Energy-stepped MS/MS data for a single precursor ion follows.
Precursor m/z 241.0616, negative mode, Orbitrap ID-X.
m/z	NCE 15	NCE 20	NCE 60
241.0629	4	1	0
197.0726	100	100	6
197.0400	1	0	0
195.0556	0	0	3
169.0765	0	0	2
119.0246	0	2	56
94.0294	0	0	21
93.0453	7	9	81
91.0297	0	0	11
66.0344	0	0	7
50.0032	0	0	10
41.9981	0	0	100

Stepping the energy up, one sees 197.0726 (C12H9N2O-) lose its lead to 41.9981 (CNO-).
{"adduct": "[M-H]-", "fragments": "197.0726 C12H9N2O-; 119.0246 C6H3N2O-; 93.0453 C5H5N2-; 91.0297 C5H3N2-; 41.9981 CNO-", "formula": "C13H10N2O3", "smiles": "O=C(O)c1ccccc1C(=O)Nc1ccccn1"}
